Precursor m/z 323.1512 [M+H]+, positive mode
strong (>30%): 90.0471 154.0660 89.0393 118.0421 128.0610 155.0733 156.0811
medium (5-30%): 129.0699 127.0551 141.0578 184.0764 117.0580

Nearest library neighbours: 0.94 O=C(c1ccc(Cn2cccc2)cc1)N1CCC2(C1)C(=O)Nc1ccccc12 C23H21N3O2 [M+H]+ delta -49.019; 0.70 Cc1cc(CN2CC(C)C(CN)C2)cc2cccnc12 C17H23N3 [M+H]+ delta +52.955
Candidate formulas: C18H18N4O2 (+2.9 ppm), C12H20F2N4O4 (-4.2 ppm), C15H22ClF3N2 (+4.9 ppm), C11H15FN10O (+7.7 ppm); 38 CHNOPSFCl formulas within 10 ppm
Elemental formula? C18H18N4O2
Elemental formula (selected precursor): C18H19N4O2+
Can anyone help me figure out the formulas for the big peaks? 184.0764 C12H10NO+, 156.0811 C11H10N+, 155.0733 C11H9N+, 154.0660 C11H8N+, 118.0421 C6H4N3+, 117.0580 C8H7N+, 90.0471 C7H6+, 89.0393 C7H5+
Going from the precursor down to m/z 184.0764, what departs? C6H9N3O
Substructure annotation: amide, benzene ring, pyrimidine
Tentative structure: c1ccn(Cc2ccc(C(=O)NCc3nc(C)cc(=O)[nH]3)cc2)c1
Instrument: Bruker timsTOF Pro 2
Collision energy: 60 eV
CCS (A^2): 185.2
